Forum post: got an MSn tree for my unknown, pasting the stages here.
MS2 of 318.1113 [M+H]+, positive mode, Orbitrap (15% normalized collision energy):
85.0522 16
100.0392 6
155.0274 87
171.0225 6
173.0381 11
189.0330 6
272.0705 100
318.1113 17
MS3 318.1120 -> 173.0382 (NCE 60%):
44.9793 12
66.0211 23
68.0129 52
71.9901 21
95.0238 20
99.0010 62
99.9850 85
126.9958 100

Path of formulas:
C12H20N3O5S+ -(C6H11NO3)-> C6H9N2O2S+
Question: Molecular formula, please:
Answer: C12H19N3O5S
Question: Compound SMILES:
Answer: CCOC(=O)c1cn(CC)nc1S(=O)(=O)N1CCOCC1
